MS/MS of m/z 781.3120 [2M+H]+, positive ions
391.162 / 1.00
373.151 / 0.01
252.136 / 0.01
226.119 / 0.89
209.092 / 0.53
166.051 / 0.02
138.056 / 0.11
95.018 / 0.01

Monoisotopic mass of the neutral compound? 390.1539. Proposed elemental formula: C18H22N4O6. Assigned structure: c1c(OC)noc1C(=O)N1CCCC1CNC(=O)C(C)NC(=O)c1ccco1. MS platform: Bruker timsTOF Pro 2. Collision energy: stepped 20/40/60 eV. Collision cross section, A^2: 256.3.
